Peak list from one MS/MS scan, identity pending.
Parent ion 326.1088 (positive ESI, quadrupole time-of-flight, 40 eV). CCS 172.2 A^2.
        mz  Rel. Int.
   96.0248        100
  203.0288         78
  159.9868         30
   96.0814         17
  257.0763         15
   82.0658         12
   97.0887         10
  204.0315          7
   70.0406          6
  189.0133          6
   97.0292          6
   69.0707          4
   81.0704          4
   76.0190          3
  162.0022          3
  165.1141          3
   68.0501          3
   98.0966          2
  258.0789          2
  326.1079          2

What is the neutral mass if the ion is [M+H]+? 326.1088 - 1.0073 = 325.1015 Da.
Taking C13H16FN5O2S from the 59 candidates at 10 ppm (+2.0 ppm error, RDBE 8).
Candidate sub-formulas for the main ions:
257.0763 C11H14FN2O2S+, loss of C2H3N3
203.0288 C7H8FN2O2S+, loss of C6H9N3
159.9868 C5H3FNO2S+, loss of C8H14N4
96.0814 C6H10N+, loss of C7H7FN4O2S
96.0248 C5H3FN+, loss of C8H14N4O2S
Fragment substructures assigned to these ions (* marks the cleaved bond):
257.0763 *CC1CCCN(S(=O)(=O)c2cncc(F)c2)C1
159.9868 *S(=O)(=O)c1cncc(F)c1
96.0814 *CC1CCCN(*)C1
96.0248 *c1cncc(F)c1
Formula C13H16FN5O2S - structure C(C1CCCN(S(=O)(=O)c2cncc(F)c2)C1)n1cncn1.
Caveat: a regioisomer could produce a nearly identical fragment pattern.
